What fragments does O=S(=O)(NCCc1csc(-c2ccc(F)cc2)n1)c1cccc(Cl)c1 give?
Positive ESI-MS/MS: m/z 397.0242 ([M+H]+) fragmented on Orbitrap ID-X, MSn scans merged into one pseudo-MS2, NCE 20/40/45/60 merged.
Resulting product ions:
s above 30% of base peak: 44.9794	85.0105	194.0434	206.0434	397.0243. m 5-30%: 70.9949	75.0228	122.0400	139.0021	174.9614	192.0277	193.0356.
